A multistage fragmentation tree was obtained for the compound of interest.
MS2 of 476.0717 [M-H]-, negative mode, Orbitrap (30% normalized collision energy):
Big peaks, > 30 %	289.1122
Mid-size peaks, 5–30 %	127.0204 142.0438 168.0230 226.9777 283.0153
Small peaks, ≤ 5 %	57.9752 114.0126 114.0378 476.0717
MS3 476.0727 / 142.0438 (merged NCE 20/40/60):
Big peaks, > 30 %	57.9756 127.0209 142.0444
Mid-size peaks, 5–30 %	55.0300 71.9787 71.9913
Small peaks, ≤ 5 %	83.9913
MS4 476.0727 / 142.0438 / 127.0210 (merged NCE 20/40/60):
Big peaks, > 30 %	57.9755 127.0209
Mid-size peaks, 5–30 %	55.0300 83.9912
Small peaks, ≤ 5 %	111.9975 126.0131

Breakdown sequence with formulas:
C21H20Cl2N5O2S-, minus C16H12Cl2N2O2 gives C5H8N3S-, minus CH3 gives C4H5N3S-
Formula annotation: C21H21Cl2N5O2S. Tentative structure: CC(NC(=O)CSc1nnc(CC(=O)Nc2ccc(Cl)c(Cl)c2)n1C)c1ccccc1.
